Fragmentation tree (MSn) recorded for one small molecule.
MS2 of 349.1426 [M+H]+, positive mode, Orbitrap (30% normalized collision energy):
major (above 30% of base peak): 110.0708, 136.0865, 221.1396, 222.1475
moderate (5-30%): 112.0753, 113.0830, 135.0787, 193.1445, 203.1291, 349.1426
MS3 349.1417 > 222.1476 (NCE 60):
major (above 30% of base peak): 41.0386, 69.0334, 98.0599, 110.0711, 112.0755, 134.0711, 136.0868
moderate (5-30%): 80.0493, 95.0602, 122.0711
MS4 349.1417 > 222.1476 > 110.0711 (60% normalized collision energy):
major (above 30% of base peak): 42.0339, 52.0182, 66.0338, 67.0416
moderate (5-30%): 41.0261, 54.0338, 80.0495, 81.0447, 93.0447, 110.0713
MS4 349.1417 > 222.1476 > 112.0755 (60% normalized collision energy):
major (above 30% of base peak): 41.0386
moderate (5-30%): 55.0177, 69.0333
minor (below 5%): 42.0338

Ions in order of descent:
C17H22ClN4O2+ -(C6H4ClO)-> C11H18N4O+ -(C6H10NO)-> C5H8N3+
C17H22ClN4O2+ -(C6H4ClO)-> C11H18N4O+ -(C5H8N3)-> C6H10NO+
What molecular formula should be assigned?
C17H21ClN4O2
Structure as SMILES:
Cc1ccc(NCCNC(=O)C(C)(C)Oc2ccc(Cl)cc2)nn1
